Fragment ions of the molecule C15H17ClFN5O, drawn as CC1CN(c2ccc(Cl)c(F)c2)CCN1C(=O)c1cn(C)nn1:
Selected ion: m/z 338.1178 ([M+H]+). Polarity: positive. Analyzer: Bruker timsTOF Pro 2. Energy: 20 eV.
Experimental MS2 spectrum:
[82.066, 7] [C5H8N+]
[84.045, 100] [C4H6NO+]
[98.061, 23] [C5H8NO+]
[122.061, 22]
[153.078, 9] [C6H9N4O+]
[165.103, 7]
[184.034, 9] [C9H8ClFN+]
[210.049, 10] [C11H10ClFN+]
[225.060, 10] [C11H11ClFN2+]
[227.073, 35]
[253.055, 17] [C12H11ClFN2O+]
[267.070, 12]
[281.061, 6] [C12H11ClFN4O+]
[338.119, 39] [C15H18ClFN5O+]
